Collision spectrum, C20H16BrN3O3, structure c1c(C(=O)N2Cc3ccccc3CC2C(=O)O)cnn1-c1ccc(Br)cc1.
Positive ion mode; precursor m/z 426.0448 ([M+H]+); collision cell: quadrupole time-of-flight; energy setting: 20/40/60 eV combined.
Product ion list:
mass	Abundance
115.042	3
130.065	2
132.081	15
142.053	18
154.950	2
170.048	11
193.961	2
248.967	100
426.046	3
